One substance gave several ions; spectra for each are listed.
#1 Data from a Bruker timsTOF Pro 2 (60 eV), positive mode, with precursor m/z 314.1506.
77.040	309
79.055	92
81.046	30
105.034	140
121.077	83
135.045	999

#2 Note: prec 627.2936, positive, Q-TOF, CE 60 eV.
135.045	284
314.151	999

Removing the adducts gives 313.1433 from 314.1506 as [M+H]+, 313.1432 from 627.2936 as [2M+H]+.
Give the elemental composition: C17H19N3O3. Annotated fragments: from the [2M+H]+ precursor, 314.151 C17H20N3O3+; 135.045 C8H7O2+. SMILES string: CN(Cc1ccc2c(c1)OCO2)C(=O)C1CCc2cncn2C1. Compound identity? N-[(1,3-dioxaindan-5-yl)methyl]-N-methyl-5H,6H,7H,8H-imidazo[1,5-a]pyridine-6-carboxamide.
